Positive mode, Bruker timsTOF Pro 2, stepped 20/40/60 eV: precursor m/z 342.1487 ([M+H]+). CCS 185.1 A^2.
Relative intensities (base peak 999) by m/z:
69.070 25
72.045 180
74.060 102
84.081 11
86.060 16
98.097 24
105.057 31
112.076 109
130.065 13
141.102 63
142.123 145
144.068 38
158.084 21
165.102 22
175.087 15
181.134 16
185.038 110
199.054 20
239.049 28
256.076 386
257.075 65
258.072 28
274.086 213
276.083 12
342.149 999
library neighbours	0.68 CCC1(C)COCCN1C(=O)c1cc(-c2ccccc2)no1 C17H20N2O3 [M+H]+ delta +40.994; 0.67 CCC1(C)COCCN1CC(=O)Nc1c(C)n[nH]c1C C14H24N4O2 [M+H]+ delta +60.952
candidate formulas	C15H23N3O4S (+1.5 ppm), C8H20F5N7S (-2.0 ppm), C17H24ClNO4 (+6.0 ppm); 53 CHNOPSFCl formulas within 10 ppm
formula	C15H23N3O4S
fragments	274.086 C10H16N3O4S+, 256.076 C10H14N3O3S+, 142.123 C8H16NO+, 112.076 C6H10NO+, 72.045 C3H6NO+
groups	amide, tertiary amine, sulfonamide, benzene ring, morpholine
smiles	CCC1(C)COCCN1CC(=O)Nc1ccc(S(N)(=O)=O)cc1
name	2-(3-ethyl-3-methylmorpholin-4-yl)-N-(4-sulfamoylphenyl)acetamide
